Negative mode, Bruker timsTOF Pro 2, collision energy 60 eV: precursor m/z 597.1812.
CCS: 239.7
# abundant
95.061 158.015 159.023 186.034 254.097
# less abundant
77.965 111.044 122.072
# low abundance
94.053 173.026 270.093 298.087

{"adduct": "[2M-H]-", "formula": "C12H17N3O4S", "precursor_ion": "C24H33N6O8S2-", "rdbe": "6", "smiles": "Cc1n[nH]c(C)c1S(=O)(=O)N1CC2(CCC2)C1C(=O)O"}
